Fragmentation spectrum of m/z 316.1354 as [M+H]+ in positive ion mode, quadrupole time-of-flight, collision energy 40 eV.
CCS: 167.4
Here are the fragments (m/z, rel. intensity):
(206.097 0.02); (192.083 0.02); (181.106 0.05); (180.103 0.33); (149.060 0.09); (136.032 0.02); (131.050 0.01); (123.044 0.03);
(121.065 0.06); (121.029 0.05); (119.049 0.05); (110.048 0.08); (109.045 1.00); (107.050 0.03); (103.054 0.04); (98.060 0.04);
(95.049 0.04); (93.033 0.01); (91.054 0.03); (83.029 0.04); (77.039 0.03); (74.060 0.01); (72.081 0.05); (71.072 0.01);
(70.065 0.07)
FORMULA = C18H18FNO3
SMILES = CN(CC1COc2ccccc2O1)C(=O)Cc1cccc(F)c1
